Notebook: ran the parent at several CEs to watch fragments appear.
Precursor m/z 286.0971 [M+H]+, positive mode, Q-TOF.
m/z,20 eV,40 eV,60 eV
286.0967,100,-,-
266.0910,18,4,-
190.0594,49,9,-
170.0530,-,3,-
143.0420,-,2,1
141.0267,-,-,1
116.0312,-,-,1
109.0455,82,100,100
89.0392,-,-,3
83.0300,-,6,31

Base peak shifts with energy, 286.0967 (C13H12F4N3+) first, then 109.0455 (C7H6F+) at the top of the ramp.
Neutral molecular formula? C13H11F4N3
Predicted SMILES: Cc1cc(C(F)(F)F)nc(NCc2ccc(F)cc2)n1
Q: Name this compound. N-[(4-fluorophenyl)methyl]-4-methyl-6-(trifluoromethyl)pyrimidin-2-amine
